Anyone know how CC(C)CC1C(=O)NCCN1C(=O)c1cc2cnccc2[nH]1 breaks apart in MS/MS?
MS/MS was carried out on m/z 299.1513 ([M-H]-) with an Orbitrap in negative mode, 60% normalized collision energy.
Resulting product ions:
m/z 41.9981, intensity 53
m/z 116.0377, intensity 20
m/z 117.0455, intensity 100
m/z 132.0325, intensity 5
m/z 142.0407, intensity 37
m/z 160.0513, intensity 14
m/z 184.0513, intensity 9
m/z 212.0464, intensity 29
